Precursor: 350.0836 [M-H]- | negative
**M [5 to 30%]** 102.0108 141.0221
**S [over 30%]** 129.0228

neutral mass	351.0905
formula	C17H19Cl2N3O
fragments	141.0221 C6H6ClN2-, 129.0228 C5H6ClN2-
groups	amide; benzene ring; pyrazole; aryl chloride
smiles	Cc1nn(CC(=O)NC2CC(c3ccc(Cl)cc3)C2)c(C)c1Cl
instrument	Bruker timsTOF Pro 2
collision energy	60 eV
ccs	191.8
